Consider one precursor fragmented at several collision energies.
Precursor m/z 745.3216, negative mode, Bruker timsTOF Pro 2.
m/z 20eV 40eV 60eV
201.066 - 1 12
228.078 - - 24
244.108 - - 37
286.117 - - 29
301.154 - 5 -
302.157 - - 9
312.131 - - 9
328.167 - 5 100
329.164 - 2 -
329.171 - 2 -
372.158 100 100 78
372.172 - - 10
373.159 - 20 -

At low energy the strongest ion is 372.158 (C19H22N3O5-), but at high energy 328.167 (C18H22N3O3-) outgrows it.
ADDUCT: [2M-H]-
FRAGMENTS: 372.158 C19H22N3O5-; 328.167 C18H22N3O3-; 244.108 C13H14N3O2-; 228.078 C12H10N3O2-
FORMULA: C19H23N3O5
SMILES: CC(C)(C(=O)O)n1cc(NC(=O)c2ccc(OC3CCOCC3)cc2)cn1
NAME: 2-methyl-2-{4-[4-(oxan-4-yloxy)benzamido]-1H-pyrazol-1-yl}propanoic acid
